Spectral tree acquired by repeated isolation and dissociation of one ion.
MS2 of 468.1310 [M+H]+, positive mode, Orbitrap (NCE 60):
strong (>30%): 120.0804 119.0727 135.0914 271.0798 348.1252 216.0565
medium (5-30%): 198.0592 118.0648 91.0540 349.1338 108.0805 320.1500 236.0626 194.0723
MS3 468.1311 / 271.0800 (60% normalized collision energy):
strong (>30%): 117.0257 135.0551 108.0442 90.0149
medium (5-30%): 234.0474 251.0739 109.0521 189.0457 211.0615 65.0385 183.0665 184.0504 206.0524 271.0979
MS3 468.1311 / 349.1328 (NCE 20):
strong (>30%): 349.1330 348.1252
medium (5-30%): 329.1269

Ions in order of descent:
C20H21F3N5O3S+, minus C9H11NO2S gives C11H10F3N4O+
Which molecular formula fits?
C20H20F3N5O3S
Candidate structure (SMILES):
CN(c1cccc(CNc2nc(Nc3ccc(O)cc3)ncc2C(F)(F)F)c1)S(C)(=O)=O
